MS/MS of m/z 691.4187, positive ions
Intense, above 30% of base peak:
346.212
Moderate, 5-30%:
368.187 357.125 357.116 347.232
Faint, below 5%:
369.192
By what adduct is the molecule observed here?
[2M+H]+
Anyone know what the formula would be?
C19H27N3O3
Write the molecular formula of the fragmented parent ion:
C38H55N6O6+
For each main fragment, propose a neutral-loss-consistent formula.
346.212 C19H28N3O3+
MS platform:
Bruker timsTOF Pro 2
Which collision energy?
20 eV
Collision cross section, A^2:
252.8
